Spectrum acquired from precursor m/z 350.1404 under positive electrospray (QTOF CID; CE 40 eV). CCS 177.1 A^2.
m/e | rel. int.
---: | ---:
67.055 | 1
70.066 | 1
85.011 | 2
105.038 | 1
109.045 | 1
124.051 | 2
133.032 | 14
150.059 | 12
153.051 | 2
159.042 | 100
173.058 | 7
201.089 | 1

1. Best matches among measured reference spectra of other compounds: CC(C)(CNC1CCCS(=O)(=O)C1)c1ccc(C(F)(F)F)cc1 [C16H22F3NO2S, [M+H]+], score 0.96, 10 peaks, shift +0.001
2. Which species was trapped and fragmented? [M+H]+
3. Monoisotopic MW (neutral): 349.1323
4. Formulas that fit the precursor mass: C16H22F3NO2S (+2.3 ppm), C13H26F3NO2S2 (-7.4 ppm), C9H24ClN5O7 (-9.5 ppm); 69 CHNOPSFCl formulas within 10 ppm
5. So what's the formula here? C16H22F3NO2S
6. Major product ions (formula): 173.058 C9H8F3+, 150.059 C5H12NO2S+, 133.032 C5H9O2S+
7. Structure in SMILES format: CC(C)(CNC1CCCS(=O)(=O)C1)c1cccc(C(F)(F)F)c1
